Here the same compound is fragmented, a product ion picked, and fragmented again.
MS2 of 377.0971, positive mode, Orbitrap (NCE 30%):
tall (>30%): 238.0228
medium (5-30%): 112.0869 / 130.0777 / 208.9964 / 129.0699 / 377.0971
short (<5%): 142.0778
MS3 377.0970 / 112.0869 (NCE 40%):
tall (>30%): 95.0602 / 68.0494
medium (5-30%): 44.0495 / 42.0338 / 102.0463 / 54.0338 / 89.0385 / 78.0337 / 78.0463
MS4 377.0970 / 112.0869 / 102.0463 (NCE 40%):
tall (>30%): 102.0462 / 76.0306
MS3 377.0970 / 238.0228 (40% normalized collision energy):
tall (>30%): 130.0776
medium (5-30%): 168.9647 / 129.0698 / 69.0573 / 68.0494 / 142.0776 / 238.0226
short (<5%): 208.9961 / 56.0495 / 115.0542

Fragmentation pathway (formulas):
C17H22BrN4O+, minus C12H12BrNO gives C5H10N3+
C17H22BrN4O+, minus C6H9N3O gives C11H13BrN+
Question: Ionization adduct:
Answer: [M+H]+
Question: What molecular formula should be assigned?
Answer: C17H21BrN4O
Question: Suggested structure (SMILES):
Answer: Cc1n[nH]c(C)c1NC(=O)CN1CCCC1c1cccc(Br)c1
